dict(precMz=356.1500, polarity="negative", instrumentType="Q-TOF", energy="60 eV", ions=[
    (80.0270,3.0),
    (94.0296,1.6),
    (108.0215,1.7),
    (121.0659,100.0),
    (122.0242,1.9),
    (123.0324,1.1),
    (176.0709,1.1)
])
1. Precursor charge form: [M-H]-
2. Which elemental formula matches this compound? C20H23NO5
3. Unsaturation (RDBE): 10
4. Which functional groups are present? carboxylic acid; amide; benzene ring; piperidine; furan
5. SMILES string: Cc1ccc(OCc2ccc(C(=O)N3CCCC(C(=O)O)C3)o2)c(C)c1
